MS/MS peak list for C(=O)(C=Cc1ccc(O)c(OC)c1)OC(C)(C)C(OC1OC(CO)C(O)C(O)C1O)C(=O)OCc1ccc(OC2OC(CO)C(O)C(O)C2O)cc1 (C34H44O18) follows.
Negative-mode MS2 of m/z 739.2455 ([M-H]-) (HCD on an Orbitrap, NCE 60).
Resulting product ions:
mass            Relative [%]    Annotation
59.014          19              C2H3O2-
71.014          10              C3H3O2-
89.024          5               C3H5O3-
132.021         23              C8H4O2-
134.037         19              C8H6O2-
160.016         100             C9H4O3-
175.040         62              C10H7O3-
193.050         8               C10H9O4-
